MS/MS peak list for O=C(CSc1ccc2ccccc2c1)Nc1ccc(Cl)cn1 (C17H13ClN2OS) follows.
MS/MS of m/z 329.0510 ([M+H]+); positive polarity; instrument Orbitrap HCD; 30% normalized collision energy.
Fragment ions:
- big peaks: 129.021 [C5H6ClN2+], 173.042 [C11H9S+]
- mid-size peaks: 169.016 [C7H6ClN2O+], 311.041 [C17H12ClN2S+], 200.988 [C7H6ClN2OS+]
- small peaks: 329.051 [C17H14ClN2OS+], 110.990
